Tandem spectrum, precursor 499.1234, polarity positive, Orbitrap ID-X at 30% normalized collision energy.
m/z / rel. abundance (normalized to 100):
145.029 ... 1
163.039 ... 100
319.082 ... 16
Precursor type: [M+H-H2O]+. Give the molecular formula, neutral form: C25H24O12. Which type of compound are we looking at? Organic oxygen compounds > Organooxygen compounds > Alcohols and polyols. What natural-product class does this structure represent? Shikimates and Phenylpropanoids > Phenylpropanoids (C6-C3). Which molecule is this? Dicaffeoylquinic acid. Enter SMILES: O=C(C=Cc1ccc(O)c(O)c1)OC1CC(O)(C(=O)O)CC(OC(=O)C=Cc2ccc(O)c(O)c2)C1O.
